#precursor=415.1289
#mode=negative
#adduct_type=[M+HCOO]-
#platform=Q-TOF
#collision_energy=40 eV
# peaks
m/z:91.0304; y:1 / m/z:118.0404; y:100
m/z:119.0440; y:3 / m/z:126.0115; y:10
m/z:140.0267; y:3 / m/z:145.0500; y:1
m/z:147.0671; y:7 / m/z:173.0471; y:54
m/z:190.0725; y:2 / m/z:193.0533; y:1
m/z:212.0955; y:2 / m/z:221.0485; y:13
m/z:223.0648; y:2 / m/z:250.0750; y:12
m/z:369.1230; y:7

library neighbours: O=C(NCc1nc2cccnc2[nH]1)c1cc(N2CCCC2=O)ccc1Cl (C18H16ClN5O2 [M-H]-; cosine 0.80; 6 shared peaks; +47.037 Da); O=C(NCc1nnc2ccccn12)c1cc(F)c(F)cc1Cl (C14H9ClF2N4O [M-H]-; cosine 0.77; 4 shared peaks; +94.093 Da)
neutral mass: 370.1309
formula: C18H19ClN6O
fragments: 369.1230 C18H18ClN6O-; 250.0750 C12H13ClN3O-; 221.0485 C11H10ClN2O-; 173.0471 C8H5N4O-; 147.0671 C7H7N4-; 140.0267 C7H7ClN-; 126.0115 C6H5ClN-; 118.0404 C6H4N3-
smiles: O=C(NCc1nnc2ccccn12)NC1CCN(c2cccc(Cl)c2)C1
name: 3-[1-(3-chlorophenyl)pyrrolidin-3-yl]-1-({[1,2,4]triazolo[4,3-a]pyridin-3-yl}methyl)urea
